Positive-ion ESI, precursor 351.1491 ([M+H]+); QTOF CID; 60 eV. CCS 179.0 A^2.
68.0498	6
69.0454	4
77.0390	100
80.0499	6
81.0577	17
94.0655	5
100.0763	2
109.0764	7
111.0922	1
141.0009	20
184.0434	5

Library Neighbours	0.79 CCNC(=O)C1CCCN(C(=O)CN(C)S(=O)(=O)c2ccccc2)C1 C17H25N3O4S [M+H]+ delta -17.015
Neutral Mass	350.1413
Formula	C16H22N4O3S
Fragments	141.0009 C6H5O2S+; 81.0577 C5H7N+; 77.0390 C6H5+
Smiles	COC1CC(c2ncc[nH]2)N(CCNS(=O)(=O)c2ccccc2)C1
